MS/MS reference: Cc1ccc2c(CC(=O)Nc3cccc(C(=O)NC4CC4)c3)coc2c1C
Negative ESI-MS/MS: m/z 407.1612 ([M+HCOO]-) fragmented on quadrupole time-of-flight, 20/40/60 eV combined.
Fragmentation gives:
361.1570:100 = C22H21N2O3- | 175.0888:21 = C10H11N2O- | 201.0680:17 = C11H9N2O2- | 185.0605:16 = C12H9O2- | 118.0305:3 = C7H4NO- | 157.0664:3 = C11H9O- | 129.0693:2
